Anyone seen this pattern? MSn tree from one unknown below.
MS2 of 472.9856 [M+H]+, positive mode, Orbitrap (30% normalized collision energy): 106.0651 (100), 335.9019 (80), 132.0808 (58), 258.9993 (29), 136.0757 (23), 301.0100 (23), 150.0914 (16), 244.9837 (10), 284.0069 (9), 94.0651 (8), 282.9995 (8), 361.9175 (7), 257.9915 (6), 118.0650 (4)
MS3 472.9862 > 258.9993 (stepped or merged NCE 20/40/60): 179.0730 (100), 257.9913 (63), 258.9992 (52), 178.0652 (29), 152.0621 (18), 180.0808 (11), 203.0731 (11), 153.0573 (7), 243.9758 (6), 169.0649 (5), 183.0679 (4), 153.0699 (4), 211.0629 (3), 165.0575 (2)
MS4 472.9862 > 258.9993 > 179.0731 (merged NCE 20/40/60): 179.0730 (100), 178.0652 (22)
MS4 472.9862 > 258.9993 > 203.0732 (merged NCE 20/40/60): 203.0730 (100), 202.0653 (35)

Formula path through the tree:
C21H19Br2N2O+ -(C8H9BrNO)-> C13H10BrN+
Best-fit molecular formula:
C21H18Br2N2O
Is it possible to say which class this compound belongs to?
Benzenoids > Benzene and substituted derivatives > Biphenyls and derivatives
Name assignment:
P7C3
Please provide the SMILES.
OC(CNc1ccccc1)Cn1c2ccc(Br)cc2c2cc(Br)ccc21
